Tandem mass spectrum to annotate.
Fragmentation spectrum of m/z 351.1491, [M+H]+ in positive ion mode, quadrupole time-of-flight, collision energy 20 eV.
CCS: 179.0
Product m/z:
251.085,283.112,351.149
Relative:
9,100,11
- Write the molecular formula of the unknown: C16H22N4O3S
- Give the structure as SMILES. c1cnc(C2CC(OC)CN2CCNS(=O)(=O)c2ccccc2)[nH]1
